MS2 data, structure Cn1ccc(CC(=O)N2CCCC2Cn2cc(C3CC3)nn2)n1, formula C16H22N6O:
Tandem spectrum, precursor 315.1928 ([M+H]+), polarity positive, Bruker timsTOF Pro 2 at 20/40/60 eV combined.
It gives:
84.0821  0.149, 95.0615  0.174, 123.0563  0.046, 206.1296  1.000, 287.1874  0.021, 315.1937  0.024
Ion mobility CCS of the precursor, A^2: 170.9
